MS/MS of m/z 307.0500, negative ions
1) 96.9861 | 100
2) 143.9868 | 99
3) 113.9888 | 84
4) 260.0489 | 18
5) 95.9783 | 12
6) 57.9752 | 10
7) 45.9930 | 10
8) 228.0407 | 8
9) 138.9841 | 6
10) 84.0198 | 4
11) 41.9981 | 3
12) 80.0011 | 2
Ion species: [M-H]-
So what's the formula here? C12H12N4O4S
Name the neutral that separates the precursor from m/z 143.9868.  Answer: C9H9NO2
Which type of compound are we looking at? Thiazoles
Which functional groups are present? methoxy, nitro, urea, benzene ring, thiazole
Compound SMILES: COc1ccc(CNC(=O)Nc2ncc([N+](=O)[O-])s2)cc1
What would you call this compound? AR-A014418
Which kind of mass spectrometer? Orbitrap ID-X
Which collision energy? 30% (normalized)
